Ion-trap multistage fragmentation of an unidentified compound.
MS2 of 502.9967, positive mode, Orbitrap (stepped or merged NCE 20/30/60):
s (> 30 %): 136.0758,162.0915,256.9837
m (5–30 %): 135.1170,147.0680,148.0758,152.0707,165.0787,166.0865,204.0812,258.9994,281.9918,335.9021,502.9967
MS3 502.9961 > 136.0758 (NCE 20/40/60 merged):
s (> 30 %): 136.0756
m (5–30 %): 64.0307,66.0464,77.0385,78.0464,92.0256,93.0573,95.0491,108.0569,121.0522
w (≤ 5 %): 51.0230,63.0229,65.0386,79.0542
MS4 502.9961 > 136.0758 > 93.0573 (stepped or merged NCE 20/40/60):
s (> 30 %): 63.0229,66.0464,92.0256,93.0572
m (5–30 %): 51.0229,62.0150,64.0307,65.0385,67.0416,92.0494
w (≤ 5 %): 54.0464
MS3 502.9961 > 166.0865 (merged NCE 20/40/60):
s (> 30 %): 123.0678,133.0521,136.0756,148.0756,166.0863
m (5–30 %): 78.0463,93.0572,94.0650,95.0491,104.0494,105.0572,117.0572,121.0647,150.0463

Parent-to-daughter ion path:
C22H21Br2N2O2+ -(C14H11Br2NO)-> C8H10NO+ -(C2H3O)-> C6H7N+
C22H21Br2N2O2+ -(C13H9Br2N)-> C9H12NO2+
1. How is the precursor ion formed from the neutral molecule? [M+H]+
2. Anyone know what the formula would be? C22H20Br2N2O2
3. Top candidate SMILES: COc1cccc(NCC(O)Cn2c3ccc(Br)cc3c3cc(Br)ccc32)c1
4. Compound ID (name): P7C3-OMe
